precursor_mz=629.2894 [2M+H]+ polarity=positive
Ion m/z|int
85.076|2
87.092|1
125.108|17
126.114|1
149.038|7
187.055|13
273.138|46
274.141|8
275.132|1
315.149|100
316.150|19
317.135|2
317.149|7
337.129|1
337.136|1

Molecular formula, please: C13H22N4O3S. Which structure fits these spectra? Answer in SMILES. CC(=O)N1CCN(S(=O)(=O)c2cn[nH]c2C(C)(C)C)CC1. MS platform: Bruker timsTOF Pro 2. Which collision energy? stepped 20/40/60 eV. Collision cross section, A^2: 243.9.
